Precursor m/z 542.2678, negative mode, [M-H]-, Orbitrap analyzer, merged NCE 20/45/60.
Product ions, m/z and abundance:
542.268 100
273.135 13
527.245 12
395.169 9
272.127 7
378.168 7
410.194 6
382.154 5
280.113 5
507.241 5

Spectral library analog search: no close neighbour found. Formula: C27H35F2N7O3. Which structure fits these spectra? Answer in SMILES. COc1cc(C(=O)NC2CCN(C)CC2)ccc1Nc1ncc2c(n1)N(C1CCCC1)CC(F)(F)C(=O)N2C.
